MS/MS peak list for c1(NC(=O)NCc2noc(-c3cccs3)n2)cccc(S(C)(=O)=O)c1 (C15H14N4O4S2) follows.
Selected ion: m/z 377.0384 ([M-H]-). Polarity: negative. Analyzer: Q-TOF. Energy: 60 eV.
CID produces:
M/Z | Abund (%) | Annotation
:--- | :--- | :---
82.9966 | 100 | C4H3S-
150.9979 | 41 | C6H3N2OS-
91.0432 | 30 | C6H5N-
155.0046 | 27 | 
78.9862 | 24 | CH3O2S-
170.0278 | 9 | C7H8NO2S-
63.9628 | 6 | O2S-
107.9913 | 6 | C5H2NS-
CCS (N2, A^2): 190.9
